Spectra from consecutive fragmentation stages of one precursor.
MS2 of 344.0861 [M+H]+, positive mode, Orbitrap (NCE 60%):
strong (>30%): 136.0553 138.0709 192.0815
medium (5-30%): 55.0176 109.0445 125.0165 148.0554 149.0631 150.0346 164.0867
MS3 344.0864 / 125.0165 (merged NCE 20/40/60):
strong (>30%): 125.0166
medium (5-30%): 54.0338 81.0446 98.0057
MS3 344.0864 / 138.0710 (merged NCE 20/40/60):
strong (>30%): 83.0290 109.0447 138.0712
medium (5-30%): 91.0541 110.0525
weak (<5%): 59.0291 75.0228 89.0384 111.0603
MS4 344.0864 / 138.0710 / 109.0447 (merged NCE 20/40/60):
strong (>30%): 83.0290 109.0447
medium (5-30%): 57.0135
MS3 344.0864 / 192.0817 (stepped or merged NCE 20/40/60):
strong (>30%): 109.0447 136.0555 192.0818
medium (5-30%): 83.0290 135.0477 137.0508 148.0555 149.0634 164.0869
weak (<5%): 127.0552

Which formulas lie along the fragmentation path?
C17H15FN3O2S+, minus C12H10FNO2 gives C5H5N2S+
C17H15FN3O2S+, minus C9H6N2O2S gives C8H9FN+, minus CH3N gives C7H6F+
C17H15FN3O2S+, minus C6H4N2OS gives C11H11FNO+
Which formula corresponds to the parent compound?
C17H14FN3O2S
Annotation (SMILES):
Cc1ccc(N2CC(c3nc(-c4cccs4)no3)CC2=O)cc1F
